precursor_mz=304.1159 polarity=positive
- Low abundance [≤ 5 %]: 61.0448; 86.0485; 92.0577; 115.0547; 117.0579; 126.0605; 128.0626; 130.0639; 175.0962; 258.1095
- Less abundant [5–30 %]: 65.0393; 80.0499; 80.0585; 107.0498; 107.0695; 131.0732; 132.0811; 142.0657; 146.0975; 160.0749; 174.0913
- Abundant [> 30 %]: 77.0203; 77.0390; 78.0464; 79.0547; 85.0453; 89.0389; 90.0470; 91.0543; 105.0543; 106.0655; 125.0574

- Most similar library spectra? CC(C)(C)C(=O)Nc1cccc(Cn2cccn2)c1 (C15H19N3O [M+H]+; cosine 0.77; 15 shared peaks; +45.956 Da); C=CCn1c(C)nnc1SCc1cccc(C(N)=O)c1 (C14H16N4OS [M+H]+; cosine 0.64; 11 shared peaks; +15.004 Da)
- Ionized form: [M+H]+
- neutral_monoisotopic_mass: 303.1082
- what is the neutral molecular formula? C14H16F3NO3
- Annotated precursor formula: C14H17F3NO3+
- Which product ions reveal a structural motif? 91.0543 = benzyl/tropylium; 77.0390 = phenyl
- Propose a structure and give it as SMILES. CC(C)(CC(F)(F)F)C(=O)Nc1cccc(CC(=O)O)c1
- Which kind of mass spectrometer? Bruker timsTOF Pro 2
- Energy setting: 60 eV
- CCS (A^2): 163.2
